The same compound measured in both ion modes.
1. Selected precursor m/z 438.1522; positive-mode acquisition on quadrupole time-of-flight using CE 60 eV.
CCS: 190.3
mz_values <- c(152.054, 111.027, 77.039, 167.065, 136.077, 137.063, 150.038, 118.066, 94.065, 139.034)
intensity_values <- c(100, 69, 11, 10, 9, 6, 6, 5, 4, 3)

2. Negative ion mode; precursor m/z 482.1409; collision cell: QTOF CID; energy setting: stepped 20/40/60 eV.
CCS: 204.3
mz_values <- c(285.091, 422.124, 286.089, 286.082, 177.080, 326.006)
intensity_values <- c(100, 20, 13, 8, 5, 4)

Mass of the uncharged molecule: 437.1449 from 438.1522 as [M+H]+, 437.1427 from 482.1409 as [M+HCOO]-.
- So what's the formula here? C20H27N3O4S2
- Peak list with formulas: from the [M+HCOO]- precursor, 422.124 C19H24N3O4S2-; 285.091 C12H17N2O4S-
- Suggested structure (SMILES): CCC(=O)NCc1cc(S(=O)(=O)N(C)C2CCCc3nc(C)sc32)ccc1OC
